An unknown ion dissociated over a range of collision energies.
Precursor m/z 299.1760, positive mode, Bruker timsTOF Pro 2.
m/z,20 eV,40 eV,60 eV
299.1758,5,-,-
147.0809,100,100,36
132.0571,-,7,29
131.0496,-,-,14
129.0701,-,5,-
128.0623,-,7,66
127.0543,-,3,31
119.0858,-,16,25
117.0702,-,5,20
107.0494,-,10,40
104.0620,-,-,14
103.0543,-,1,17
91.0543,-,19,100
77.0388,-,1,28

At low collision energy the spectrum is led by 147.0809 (C10H11O+); at high energy, 91.0543 (C7H7+) takes over.
How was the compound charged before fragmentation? [M+H]+. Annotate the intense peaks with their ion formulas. 147.0809 C10H11O+, 132.0571 C9H8O+, 131.0496 C9H7O+, 128.0623 C10H8+, 127.0543 C10H7+, 119.0858 C9H11+, 117.0702 C9H9+, 107.0494 C7H7O+. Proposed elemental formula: C18H22N2O2. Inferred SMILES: N#CC1(C(=O)NCCc2ccc3c(c2)CCO3)CCCCC1. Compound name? 1-cyano-N-[2-(2,3-dihydro-1-benzofuran-5-yl)ethyl]cyclohexane-1-carboxamide.
